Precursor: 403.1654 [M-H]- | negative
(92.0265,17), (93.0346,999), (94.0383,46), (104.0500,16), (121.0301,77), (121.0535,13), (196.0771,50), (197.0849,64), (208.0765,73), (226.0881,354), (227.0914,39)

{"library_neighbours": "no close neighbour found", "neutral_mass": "404.1736", "formula": "C24H24N2O4", "fragments": "226.0881 C14H12NO2-, 208.0765 C14H10NO-, 197.0849 C13H11NO-, 121.0301 C7H5O2-, 93.0346 C6H5O-", "groups": "amide; methoxy; benzene ring", "smiles": "COc1ccc(C)cc1NC(=O)COc1ccccc1C(=O)NCc1ccccc1", "instrument": "Bruker timsTOF Pro 2", "collision_energy": "60 eV", "ccs": "197.5"}
